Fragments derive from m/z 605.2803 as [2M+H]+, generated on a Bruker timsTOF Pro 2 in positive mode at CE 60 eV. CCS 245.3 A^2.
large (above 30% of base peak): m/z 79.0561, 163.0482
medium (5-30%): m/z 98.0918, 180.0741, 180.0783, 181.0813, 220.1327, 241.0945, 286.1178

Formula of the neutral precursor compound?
C13H17F3N4O
Assigned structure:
Cn1nc(CNC(=O)C2CC(N)C3CC23)cc1C(F)(F)F
